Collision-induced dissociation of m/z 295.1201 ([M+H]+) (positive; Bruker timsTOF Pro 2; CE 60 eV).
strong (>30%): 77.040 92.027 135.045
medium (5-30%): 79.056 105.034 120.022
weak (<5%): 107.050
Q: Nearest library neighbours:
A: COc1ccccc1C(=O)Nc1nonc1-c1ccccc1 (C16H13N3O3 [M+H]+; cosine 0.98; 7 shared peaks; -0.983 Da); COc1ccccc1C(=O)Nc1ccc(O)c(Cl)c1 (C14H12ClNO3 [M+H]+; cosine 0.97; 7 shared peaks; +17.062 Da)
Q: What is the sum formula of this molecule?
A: C16H14N4O2
Q: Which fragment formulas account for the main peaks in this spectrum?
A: 135.045 C8H7O2+; 105.034 C7H5O+; 79.056 C6H7+; 77.040 C6H5+
Q: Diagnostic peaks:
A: 135.045 = methylenedioxybenzyl or methoxybenzoyl; 105.034 = benzoyl; 77.040 = phenyl
Q: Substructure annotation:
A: amide, methoxy, benzene ring
Q: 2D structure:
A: COc1ccccc1C(=O)Nc1ccccc1-c1nnc[nH]1
